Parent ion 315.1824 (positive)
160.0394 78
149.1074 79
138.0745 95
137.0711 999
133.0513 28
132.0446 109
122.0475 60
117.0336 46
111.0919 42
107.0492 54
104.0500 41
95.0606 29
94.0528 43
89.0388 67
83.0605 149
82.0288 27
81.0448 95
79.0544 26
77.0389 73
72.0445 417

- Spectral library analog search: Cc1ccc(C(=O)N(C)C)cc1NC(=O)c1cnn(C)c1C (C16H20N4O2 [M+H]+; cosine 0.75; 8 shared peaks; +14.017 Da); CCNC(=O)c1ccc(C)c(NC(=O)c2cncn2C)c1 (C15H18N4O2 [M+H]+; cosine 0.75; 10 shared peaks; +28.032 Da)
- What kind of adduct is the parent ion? [M+H]+
- Neutral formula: C17H22N4O2
- Which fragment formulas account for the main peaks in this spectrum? 137.0711 C7H9N2O+, 83.0605 C4H7N2+, 72.0445 C3H6NO+
- Structure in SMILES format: CCc1cc(C(=O)Nc2ccc(C(=O)N(C)C)c(C)c2)n(C)n1
- MS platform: Bruker timsTOF Pro 2
- Collision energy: 60 eV
- CCS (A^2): 187.5
